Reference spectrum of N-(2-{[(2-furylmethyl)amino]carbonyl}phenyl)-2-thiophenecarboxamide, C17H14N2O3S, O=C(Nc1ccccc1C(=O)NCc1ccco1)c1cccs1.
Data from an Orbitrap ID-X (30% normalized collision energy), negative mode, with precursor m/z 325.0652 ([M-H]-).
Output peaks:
m/z, RelativeIntensity, Annotation
241.061, 100, C13H9N2O3-
82.995, 23, C4H3S-
325.064, 14, C17H13N2O3S-
161.035, 8, C8H5N2O2-
227.028, 7, C12H7N2OS-
96.045, 3, C5H6NO-
